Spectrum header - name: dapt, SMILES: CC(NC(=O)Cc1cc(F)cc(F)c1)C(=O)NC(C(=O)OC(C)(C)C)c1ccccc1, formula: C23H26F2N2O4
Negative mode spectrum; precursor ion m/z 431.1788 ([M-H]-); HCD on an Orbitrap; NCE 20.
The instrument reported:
BEGIN PEAKS
(41.998, 0.35) "CNO-"
(116.051, 0.11) "C8H6N-"
(127.036, 0.26) "C7H5F2-"
(153.016, 0.55) "C8H3F2O-"
(160.040, 0.12) "C9H6NO2-"
(170.042, 0.80) "C8H6F2NO-"
(186.056, 0.28) "C11H8NO2-"
(195.038, 0.05) "C9H5F2N2O-"
(203.082, 1.00) "C11H11N2O2-"
(277.155, 0.70) "C15H21N2O3-"
(286.104, 0.02)
(303.134, 0.30) "C16H19N2O4-"
(313.115, 0.16)
(314.099, 0.03)
(331.126, 0.03) "C18H17F2N2O2-"
(357.104, 0.38)
(431.177, 0.44) "C23H25F2N2O4-"
END PEAKS
